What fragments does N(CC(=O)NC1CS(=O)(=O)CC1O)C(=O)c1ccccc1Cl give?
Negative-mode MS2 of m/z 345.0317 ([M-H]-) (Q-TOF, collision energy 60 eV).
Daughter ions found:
> 30 % | 78.9865 63.9636 93.9962
5–30 % | 150.0108 98.0242 110.0244 92.9895 135.0201
CCS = 178.7
